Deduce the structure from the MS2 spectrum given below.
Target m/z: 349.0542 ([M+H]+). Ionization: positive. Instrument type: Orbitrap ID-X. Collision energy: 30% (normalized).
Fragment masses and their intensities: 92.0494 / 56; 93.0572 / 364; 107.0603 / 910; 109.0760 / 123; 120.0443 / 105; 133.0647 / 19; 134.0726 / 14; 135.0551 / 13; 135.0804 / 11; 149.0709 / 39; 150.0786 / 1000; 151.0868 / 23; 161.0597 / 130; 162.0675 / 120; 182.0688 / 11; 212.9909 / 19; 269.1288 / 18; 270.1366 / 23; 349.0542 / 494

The [M+H]+ assignment implies a neutral mass of 349.0542 - 1.0073 = 348.0469 Da.
Allowing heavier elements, C16H17BrN2O2 fits at -1.2 ppm (RDBE 9).
Explained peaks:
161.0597 C10H9O2+, loss of C6H9BrN2
150.0786 C8H10N2O+, loss of C8H8BrO
109.0760 C6H9N2+, loss of C10H9BrO2
107.0603 C6H7N2+, loss of C10H11BrO2
93.0572 C6H7N+, loss of C10H11BrNO2
Candidate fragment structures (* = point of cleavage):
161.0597 *C(=O)COc1c(*)cc(C)cc1C
150.0786 *CC(=O)NCc1cccnc1
109.0760 *NCc1cccnc1
107.0603 *NCc1cccnc1
ID: Cc1cc(C)c(OCC(=O)NCc2cccnc2)c(Br)c1  FORMULA: C16H17BrN2O2
